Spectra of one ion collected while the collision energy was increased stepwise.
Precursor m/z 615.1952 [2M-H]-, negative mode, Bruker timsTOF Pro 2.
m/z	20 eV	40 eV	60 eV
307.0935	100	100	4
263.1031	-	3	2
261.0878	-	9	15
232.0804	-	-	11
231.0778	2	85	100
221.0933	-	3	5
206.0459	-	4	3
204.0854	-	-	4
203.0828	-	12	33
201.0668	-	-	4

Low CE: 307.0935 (C14H15N2O6-) most intense. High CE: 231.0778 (C12H11N2O3-) most intense.
Question: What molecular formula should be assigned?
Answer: C14H16N2O6
Question: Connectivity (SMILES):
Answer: COCCN(CC(=O)O)C(=O)c1ccc2c(c1)NC(=O)CO2
